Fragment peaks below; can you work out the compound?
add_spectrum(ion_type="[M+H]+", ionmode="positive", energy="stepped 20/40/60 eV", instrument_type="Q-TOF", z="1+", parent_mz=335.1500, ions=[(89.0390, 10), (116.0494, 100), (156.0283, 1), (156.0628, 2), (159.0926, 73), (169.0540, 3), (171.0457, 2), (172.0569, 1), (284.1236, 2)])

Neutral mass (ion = [M+H]+): 335.1500 - 1.0073 = 334.1427 Da.
Tolerance 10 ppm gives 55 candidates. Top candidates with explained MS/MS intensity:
C9H16F2N10O2 +0.4 ppm, 100%
C19H18N4O2 -0.8 ppm, 99%
C16H19FN4O3 -4.2 ppm, 100%
Although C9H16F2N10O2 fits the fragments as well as C19H18N4O2 does, the formula is C19H18N4O2 (-0.8 ppm, RDBE 13).
Major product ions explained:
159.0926 C10H11N2+, loss of C9H8N2O2
116.0494 C8H6N+, loss of C11H13N3O2
89.0390 C7H5+, loss of C12H14N4O2
Pieces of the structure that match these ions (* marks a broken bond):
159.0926 *CN(C)Cc1ccc(C#N)cc1
116.0494 *Cc1ccc(C#N)cc1
89.0390 *Cc1ccc(*)cc1
Structure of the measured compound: 4-[({[3-(2-methoxyphenyl)-1,2,4-oxadiazol-5-yl]methyl}(methyl)amino)methyl]benzonitrile, C19H18N4O2, COc1ccccc1-c1noc(CN(C)Cc2ccc(C#N)cc2)n1.
